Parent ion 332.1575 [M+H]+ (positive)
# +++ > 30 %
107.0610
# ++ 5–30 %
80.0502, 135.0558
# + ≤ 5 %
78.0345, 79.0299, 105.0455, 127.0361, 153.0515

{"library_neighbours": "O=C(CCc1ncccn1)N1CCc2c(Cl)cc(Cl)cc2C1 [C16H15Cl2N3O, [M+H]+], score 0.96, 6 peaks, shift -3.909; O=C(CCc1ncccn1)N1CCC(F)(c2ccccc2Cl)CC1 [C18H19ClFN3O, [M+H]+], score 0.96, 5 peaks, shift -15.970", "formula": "C18H19F2N3O", "fragments": "135.0558 C7H7N2O+", "groups": "amide; benzene ring; piperidine; pyrimidine; aryl fluoride", "name": "1-[2-(2,4-difluorophenyl)piperidin-1-yl]-3-(pyrimidin-2-yl)propan-1-one", "smiles": "O=C(CCc1ncccn1)N1CCCCC1c1ccc(F)cc1F", "instrument": "Bruker timsTOF Pro 2", "collision_energy": "60 eV", "ccs": "175.3"}
